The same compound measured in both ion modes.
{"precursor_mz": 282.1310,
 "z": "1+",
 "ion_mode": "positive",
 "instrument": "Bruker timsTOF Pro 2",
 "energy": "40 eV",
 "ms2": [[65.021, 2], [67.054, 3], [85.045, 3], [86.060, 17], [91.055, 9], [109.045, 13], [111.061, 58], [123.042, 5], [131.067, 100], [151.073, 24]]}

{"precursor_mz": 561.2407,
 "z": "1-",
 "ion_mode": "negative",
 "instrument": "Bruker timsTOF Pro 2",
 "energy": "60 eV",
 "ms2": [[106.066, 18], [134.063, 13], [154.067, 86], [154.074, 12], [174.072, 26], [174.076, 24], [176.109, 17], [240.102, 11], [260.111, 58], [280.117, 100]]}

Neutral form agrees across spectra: 281.1237 from 282.1310 as [M+H]+; 281.1240 from 561.2407 as [2M-H]-.
{"formula": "C12H18F3NO3", "fragments": "from the [2M-H]- precursor, 280.117 C12H17F3NO3-; 106.066 C7H8N-", "smiles": "CC(CNC(=O)C1CCCCC1C(F)(F)F)C(=O)O"}
